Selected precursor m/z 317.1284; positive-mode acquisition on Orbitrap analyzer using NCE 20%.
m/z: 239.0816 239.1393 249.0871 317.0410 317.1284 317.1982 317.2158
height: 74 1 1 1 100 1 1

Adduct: [M+H]+
Candidate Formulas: C20H16N2O2 (-0.2 ppm), C11H18FN6O2P (-0.5 ppm), C10H22F2N4OS2 (+2.6 ppm), C15H16F4N2O (+3.9 ppm); 27 CHNOPSFCl formulas within 5 ppm
Formula: C20H16N2O2
Smiles: c1ccc(Cc2c(O)c(C#N)c(C)n(-c3ccccc3)c2=O)cc1
